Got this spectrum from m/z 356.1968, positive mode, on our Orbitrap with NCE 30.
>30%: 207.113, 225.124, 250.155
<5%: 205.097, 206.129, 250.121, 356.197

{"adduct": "[M+H]+", "formula": "C20H25N3O3", "smiles": "CCn1nc(C(=O)N2CCOc3ccccc3C2)c2c1C(C)OC(C)C2"}
